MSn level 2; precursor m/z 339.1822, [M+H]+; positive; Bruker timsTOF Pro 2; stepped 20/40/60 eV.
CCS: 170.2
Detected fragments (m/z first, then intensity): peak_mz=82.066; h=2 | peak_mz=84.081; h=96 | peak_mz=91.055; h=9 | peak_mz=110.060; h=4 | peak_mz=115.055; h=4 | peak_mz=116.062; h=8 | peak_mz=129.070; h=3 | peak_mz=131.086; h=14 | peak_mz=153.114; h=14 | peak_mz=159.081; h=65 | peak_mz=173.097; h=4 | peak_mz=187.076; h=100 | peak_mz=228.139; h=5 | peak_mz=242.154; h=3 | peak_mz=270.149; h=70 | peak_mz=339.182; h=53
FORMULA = C19H22N4O2
SMILES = Cc1ccc2c(CC(=O)N3CCCC(n4cncn4)C3)coc2c1C
